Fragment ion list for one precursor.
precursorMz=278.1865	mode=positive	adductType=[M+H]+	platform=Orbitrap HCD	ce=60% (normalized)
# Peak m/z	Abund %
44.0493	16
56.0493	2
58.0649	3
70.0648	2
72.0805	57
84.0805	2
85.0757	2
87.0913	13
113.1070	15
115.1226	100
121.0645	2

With [M+H]+ as the ion type, we get M = 278.1865 - 1.0073 = 277.1792.
Tolerance 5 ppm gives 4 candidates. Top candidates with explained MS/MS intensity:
C15H23N3O2 +0.7 ppm, 100%
C8H23N9S -1.8 ppm, 99%
C12H24FN3O3 -3.4 ppm, 99%
C10H24ClN7 +3.8 ppm, 99%
The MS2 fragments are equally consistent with C15H23N3O2 and with C8H23N9S; C15H23N3O2 is the formula (+0.7 ppm, RDBE 6).
Main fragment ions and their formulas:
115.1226 C6H15N2+, loss of C9H9NO2
113.1070 C6H13N2+, loss of C9H11NO2
87.0913 C4H11N2+, loss of C11H13NO2
72.0805 C4H10N+, loss of C11H14N2O2
44.0493 C2H6N+, loss of C13H18N2O2
Conclusion: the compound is CCN1CCN(C(=O)NCCc2ccc(O)cc2)CC1, formula C15H23N3O2.
